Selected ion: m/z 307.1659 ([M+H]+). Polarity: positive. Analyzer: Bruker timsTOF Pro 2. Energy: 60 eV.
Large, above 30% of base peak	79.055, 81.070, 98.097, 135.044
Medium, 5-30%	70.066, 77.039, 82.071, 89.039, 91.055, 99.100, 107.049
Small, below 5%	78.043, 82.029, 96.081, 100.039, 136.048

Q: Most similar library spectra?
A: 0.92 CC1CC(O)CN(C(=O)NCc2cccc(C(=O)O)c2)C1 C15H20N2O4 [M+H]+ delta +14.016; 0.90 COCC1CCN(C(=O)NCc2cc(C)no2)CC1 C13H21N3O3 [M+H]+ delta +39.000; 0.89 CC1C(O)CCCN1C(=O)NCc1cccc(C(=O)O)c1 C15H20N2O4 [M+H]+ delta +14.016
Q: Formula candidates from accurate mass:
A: C9H22N8O2S (-0.1 ppm), C16H28ClFS (+0.6 ppm), C16H22N2O4 (+2.2 ppm), C17H18N6 (-2.2 ppm), C11H22F4N2O3 (+6.4 ppm); 24 CHNOPSFCl formulas within 10 ppm
Q: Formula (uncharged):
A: C16H22N2O4
Q: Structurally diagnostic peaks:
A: 91.055 = benzyl/tropylium; 77.039 = phenyl
Q: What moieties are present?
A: carboxylic acid, methoxy, urea, benzene ring, piperidine
Q: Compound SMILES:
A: c1ccc(C(=O)O)cc1CNC(=O)N1CC(OC)CCC1C
